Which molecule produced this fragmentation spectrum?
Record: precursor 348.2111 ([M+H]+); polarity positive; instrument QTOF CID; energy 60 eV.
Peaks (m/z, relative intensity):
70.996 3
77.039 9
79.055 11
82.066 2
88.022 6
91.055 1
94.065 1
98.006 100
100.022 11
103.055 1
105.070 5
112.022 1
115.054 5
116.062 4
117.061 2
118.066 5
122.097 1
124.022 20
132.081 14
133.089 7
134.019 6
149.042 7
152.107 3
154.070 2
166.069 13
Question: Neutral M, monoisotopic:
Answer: 347.2031
Question: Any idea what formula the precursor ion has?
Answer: C19H30N3OS+
Question: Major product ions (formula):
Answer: 166.069 C9H12NS+, 133.089 C9H11N+, 132.081 C9H10N+, 124.022 C6H6NS+, 100.022 C4H6NS+, 98.006 C4H4NS+, 79.055 C6H7+, 77.039 C6H5+
Question: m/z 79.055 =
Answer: C6H7+
Question: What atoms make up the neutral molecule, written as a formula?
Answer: C19H29N3OS
Question: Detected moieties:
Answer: lactam, tertiary amine, piperidine, thiazole
Question: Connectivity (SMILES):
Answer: O=C1CCCCN1C1CCN(Cc2cnc(C3CCCC3)s2)CC1
